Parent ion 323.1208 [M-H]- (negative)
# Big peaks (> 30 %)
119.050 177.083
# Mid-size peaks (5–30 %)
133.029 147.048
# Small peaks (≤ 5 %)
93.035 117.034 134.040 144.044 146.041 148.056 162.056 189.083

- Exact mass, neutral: 324.1274
- Best-fit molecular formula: C19H17FN2O2
- From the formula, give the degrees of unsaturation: 12
- Structure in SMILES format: [nH]1cc(CCNC(=O)C2COc3ccccc32)c2ccc(F)cc12
- Identify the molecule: N-[2-(6-fluoro-1H-indol-3-yl)ethyl]-2,3-dihydro-1-benzofuran-3-carboxamide
- MS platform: Bruker timsTOF Pro 2
- Energy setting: 40 eV
- Collision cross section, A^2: 172.7
